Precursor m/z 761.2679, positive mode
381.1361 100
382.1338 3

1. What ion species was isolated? [2M+H]+
2. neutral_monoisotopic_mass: 380.1285
3. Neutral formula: C20H17FN4O3
4. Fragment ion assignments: 381.1361 C20H18FN4O3+
5. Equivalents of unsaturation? 14
6. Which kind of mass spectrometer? Bruker timsTOF Pro 2
7. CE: 20 eV
8. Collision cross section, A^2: 291.1
